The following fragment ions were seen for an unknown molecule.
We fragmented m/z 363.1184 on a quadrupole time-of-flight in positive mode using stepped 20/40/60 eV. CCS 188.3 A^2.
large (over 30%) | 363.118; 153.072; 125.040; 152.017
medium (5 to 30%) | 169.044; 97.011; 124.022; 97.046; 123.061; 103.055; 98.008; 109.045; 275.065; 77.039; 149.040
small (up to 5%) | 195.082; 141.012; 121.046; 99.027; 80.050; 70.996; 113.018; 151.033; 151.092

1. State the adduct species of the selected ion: [M+H]+
2. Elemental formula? C18H19FN2O3S
3. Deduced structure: CCOC(=O)CC(NC(=O)c1scnc1C1CC1)c1ccc(F)cc1
